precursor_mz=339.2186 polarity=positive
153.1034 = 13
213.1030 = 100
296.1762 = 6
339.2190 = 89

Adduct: [M+H]+
Candidate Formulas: C12H28ClFN8 (+1.1 ppm), C20H26N4O (+2.0 ppm), C10H24F2N10O (+3.1 ppm), C14H28F2N4O3 (-4.8 ppm); 25 CHNOPSFCl formulas within 10 ppm
Formula: C20H26N4O
Fragments: 296.1762 C18H22N3O+; 213.1030 C13H13N2O+; 153.1034 C8H13N2O+
Smiles: Cc1cc(C(=O)N2CCC3(CN(C)C3)C2)c(C)n1Cc1ccncc1
Instrument: Bruker timsTOF Pro 2
Collision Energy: 20 eV
Ccs: 188.9
